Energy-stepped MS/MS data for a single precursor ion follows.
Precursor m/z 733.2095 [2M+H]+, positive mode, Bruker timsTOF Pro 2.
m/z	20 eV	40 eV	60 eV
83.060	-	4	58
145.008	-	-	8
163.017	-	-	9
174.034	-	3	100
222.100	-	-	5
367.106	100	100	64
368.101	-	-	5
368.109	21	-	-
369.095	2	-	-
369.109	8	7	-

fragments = 83.060 C4H7N2+
formula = C15H18N4O5S
smiles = Cn1cnc(S(=O)(=O)NCC(=O)Nc2ccc3c(c2)OCCCO3)c1
